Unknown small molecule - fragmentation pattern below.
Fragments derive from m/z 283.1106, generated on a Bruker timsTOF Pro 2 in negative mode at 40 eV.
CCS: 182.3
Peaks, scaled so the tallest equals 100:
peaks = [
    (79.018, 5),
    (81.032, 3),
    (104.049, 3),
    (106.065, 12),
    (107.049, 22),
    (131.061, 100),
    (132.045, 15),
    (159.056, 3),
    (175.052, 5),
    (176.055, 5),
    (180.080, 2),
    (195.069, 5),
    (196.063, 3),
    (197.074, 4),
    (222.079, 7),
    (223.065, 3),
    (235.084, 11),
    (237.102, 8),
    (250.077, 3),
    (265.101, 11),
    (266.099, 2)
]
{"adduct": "[M-H]-", "precursor_ion": "C16H15N2O3-", "fragments": "132.045 C8H6NO-, 131.061 C8H7N2-, 107.049 C7H7O-", "formula": "C16H16N2O3", "rdbe": "10", "smiles": "Cc1ccc(C(N)=O)c(NC(=O)c2ccoc2C2CC2)c1", "name": "N-(2-carbamoyl-5-methylphenyl)-2-cyclopropylfuran-3-carboxamide"}
